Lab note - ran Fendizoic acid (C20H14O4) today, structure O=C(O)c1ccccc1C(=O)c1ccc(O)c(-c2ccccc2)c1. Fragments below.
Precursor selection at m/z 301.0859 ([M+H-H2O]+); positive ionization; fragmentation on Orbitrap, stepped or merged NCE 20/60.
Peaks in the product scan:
large (> 30 %):
226.077, 301.086
medium (5–30 %):
95.049, 105.033, 202.077, 215.085, 227.085, 255.080, 283.076
